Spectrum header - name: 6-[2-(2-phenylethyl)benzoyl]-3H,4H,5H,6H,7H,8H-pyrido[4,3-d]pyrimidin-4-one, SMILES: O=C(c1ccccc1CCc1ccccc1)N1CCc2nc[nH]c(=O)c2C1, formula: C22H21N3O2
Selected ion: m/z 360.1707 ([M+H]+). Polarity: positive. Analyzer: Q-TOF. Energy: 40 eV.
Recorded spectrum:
strong (>30%): 103.0546 131.0495 151.0505 178.0612
medium (5-30%): 105.0700 123.0559 160.0759 209.0966
